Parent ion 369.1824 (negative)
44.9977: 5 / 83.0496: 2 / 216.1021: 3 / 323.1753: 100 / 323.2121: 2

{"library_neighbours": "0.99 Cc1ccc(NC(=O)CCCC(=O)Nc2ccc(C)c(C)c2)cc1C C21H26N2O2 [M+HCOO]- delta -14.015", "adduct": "[M+HCOO]-", "candidate_formulas": "C12H26ClFN6O (+0.4 ppm), C13H24N8S (-0.8 ppm), C20H24N2O2 (+1.3 ppm), C17H25FN2O3 (-2.2 ppm), C17H28ClF3 (+3.2 ppm); 14 CHNOPSFCl formulas within 5 ppm", "formula": "C20H24N2O2", "precursor_ion": "C21H25N2O4-", "neutral_losses": "CH2O2 (formic acid from the adduct) to 323.1753", "rdbe": "10", "groups": "amide, benzene ring", "smiles": "Cc1cccc(NC(=O)CCCCC(=O)Nc2cccc(C)c2)c1", "instrument": "Orbitrap ID-X", "collision_energy": "NCE 15"}
